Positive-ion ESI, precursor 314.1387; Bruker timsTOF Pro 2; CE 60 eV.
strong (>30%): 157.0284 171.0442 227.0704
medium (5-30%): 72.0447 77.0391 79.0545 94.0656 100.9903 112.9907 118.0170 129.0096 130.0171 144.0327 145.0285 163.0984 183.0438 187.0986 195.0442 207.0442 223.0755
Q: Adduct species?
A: [M+H]+
Q: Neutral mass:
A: 313.1306
Q: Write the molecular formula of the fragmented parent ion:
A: C13H21ClN5O2+
Q: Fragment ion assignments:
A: 227.0704 C9H12ClN4O+, 130.0171 C4H5ClN3+, 77.0391 C6H5+
Q: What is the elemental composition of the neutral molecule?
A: C13H20ClN5O2
Q: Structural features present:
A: amide, alcohol, aniline nitrogen, piperidine, pyrimidine, aryl chloride
Q: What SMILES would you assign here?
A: O=C(CC1(O)CCCN(c2ncnc(N)c2Cl)C1)N(C)C
